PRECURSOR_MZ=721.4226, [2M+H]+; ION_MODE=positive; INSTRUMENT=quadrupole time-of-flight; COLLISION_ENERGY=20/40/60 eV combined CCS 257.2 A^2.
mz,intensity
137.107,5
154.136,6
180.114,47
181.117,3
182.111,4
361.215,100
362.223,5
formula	C18H25FN6O
rdbe	9
smiles	CC(C)Cn1ccnc1CNC(=O)NC1CCN(c2ncccc2F)C1
name	1-[1-(3-fluoropyridin-2-yl)pyrrolidin-3-yl]-3-{[1-(2-methylpropyl)-1H-imidazol-2-yl]methyl}urea
